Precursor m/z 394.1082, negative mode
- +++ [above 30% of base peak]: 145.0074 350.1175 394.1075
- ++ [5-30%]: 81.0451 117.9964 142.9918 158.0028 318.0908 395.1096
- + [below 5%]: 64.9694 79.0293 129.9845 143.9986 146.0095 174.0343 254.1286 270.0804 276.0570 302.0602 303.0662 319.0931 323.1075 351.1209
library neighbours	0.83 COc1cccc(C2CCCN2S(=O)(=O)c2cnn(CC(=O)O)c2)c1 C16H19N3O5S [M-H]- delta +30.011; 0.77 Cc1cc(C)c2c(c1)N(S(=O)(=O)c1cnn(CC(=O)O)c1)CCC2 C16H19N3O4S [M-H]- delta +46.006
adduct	[M-H]-
candidate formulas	C17H21N3O6S (+0.9 ppm), C20H17F4NO3 (+2.6 ppm), C19H26NO2PS2 (+3.1 ppm), C12H22ClF4N5OS (-3.8 ppm), C16H13F4N7O (+9.4 ppm); 149 CHNOPSFCl formulas within 10 ppm
formula	C17H21N3O6S
precursor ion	C17H20N3O6S-
fragments	350.1175 C16H20N3O4S-; 158.0028 C4H4N3O2S-; 145.0074 C4H5N2O2S-; 142.9918 C4H3N2O2S-; 81.0451 C4H5N2-
smiles	O=S(=O)(c1cnn(CC(=O)O)c1)N1CCCC1c1ccc(OC)cc1OC
name	2-(4-{[2-(2,4-dimethoxyphenyl)pyrrolidin-1-yl]sulfonyl}-1H-pyrazol-1-yl)acetic acid
instrument	Bruker timsTOF Pro 2
collision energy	20/40/60 eV combined
ccs	192.3
